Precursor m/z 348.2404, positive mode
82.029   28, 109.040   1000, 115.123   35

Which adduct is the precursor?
[M+H]+
Formula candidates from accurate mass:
C16H34N3O3P (-1.9 ppm), C17H34ClN3O2 (-2.4 ppm), C18H29N5O2 (+2.9 ppm); 13 CHNOPSFCl formulas within 10 ppm
Elemental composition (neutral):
C18H29N5O2
Exercise: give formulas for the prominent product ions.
115.123 C6H15N2+; 109.040 C5H5N2O+
Single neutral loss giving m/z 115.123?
C12H15N3O2
Proposed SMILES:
CCN1CCN(C(=O)CC2CCN(C(=O)c3cnn(C)c3)CC2)CC1
MS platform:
Bruker timsTOF Pro 2
CE:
60 eV
CCS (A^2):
177.8
